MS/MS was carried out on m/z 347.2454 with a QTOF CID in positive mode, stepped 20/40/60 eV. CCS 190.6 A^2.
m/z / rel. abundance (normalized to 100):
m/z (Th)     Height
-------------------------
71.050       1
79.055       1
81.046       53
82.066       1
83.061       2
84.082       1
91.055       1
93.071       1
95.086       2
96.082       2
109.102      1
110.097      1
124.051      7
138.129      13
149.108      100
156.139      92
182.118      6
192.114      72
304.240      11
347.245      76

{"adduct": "[M+H]+", "formula": "C19H30N4O2", "fragments": "192.114 C10H14N3O+; 182.118 C10H16NO2+; 156.139 C9H18NO+; 149.108 C9H13N2+; 138.129 C9H16N+; 124.051 C5H6N3O+; 81.046 C4H5N2+", "smiles": "O=C(NCc1ccn(C2CCCC2)n1)N1CCC(C2CCCO2)CC1", "name": "N-[(1-cyclopentyl-1H-pyrazol-3-yl)methyl]-4-(oxolan-2-yl)piperidine-1-carboxamide"}
